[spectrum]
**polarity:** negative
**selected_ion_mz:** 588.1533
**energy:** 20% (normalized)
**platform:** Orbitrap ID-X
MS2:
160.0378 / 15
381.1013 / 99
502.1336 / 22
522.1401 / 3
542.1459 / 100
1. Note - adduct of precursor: [M+HCOO]-
2. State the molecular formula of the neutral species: C26H24F3N5O3S
3. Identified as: PTUPB
4. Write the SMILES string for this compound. NS(=O)(=O)c1ccc(-n2nc(CCCNC(=O)Nc3ccc(C(F)(F)F)cc3)cc2-c2ccccc2)cc1
